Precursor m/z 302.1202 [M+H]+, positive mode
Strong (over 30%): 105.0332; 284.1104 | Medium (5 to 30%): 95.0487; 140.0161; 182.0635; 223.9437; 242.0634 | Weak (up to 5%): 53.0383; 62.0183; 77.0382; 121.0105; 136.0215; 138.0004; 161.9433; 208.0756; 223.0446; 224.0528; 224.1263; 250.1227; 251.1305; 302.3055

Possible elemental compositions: C12H19F4NOS (+1.9 ppm), C17H19NO2S (-2.4 ppm), C15H13F2N5 (-3.2 ppm), C9H21ClFN5OS (-3.4 ppm), C17H16FNO3 (+5.0 ppm); 19 CHNOPSFCl formulas within 5 ppm. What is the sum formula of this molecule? C17H19NO2S. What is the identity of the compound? 3-hydroxy-3-(1-isopropyl-2-thioxo-1,2-dihydro-3-pyridinyl)-1-phenyl-1-propanone. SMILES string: c1ccc(C(=O)CC(O)c2cccn(C(C)C)c2=S)cc1. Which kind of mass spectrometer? Orbitrap ID-X. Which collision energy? NCE 15/20/60 merged.
